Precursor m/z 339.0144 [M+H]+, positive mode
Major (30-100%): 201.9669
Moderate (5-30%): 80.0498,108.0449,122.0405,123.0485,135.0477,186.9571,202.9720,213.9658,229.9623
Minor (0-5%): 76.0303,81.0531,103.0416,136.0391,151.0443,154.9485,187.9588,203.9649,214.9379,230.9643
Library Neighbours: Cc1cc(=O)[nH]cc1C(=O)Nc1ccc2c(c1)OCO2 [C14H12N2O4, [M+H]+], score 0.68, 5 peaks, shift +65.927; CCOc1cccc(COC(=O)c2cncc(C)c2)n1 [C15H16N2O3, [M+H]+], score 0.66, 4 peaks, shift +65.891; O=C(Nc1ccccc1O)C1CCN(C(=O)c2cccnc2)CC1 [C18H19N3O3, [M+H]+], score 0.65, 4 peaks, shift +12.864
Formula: C14H12BrFN2O2
Smiles: c1c(C2CC2)noc1C(=O)N(C)c1ccc(Br)cc1F
Name: N-(4-bromo-2-fluorophenyl)-3-cyclopropyl-N-methyl-1,2-oxazole-5-carboxamide
Instrument: Bruker timsTOF Pro 2
Collision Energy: 40 eV
Ccs: 164.8
